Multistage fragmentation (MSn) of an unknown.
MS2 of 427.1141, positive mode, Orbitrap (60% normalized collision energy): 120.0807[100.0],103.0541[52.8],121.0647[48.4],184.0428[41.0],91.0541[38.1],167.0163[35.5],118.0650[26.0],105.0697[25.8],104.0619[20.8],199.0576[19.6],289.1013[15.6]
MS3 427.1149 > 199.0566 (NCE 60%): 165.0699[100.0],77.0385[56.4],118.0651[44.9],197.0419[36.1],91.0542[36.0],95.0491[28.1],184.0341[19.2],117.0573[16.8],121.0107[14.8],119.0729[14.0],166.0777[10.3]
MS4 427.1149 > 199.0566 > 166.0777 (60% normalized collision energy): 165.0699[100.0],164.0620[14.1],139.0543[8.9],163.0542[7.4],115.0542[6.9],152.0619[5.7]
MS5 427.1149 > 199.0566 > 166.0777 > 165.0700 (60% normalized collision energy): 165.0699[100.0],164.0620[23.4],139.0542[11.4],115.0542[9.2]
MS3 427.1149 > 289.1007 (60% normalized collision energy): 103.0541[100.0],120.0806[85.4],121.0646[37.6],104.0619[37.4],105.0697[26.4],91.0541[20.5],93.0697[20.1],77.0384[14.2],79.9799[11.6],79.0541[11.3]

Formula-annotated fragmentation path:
C22H23N2O3S2+ -(C7H6OS)-> C15H17N2O2S+
1. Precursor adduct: [M+H]+
2. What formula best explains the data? C22H22N2O3S2
3. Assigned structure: NS(=O)(=O)c1ccc(CCNC(=O)C(Sc2ccccc2)c2ccccc2)cc1
